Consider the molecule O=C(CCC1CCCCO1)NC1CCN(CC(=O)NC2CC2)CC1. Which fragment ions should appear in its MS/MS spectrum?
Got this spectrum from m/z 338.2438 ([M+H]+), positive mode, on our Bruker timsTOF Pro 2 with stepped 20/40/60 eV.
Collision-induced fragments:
<mz_array>70.065 81.070 95.086 96.081 97.065 123.081 141.091 181.134 198.161 253.192 338.244</mz_array>
<intensity_array>8 15 13 17 10 13 24 10 7 15 100</intensity_array>
<annotation>"C4H8N+" "C6H9+" "C7H11+" "C6H10N+" "C6H9O+" "C8H11O+" "C8H13O2+" "C10H17N2O+" "C10H20N3O+" "C14H25N2O2+" "C18H32N3O3+"</annotation>
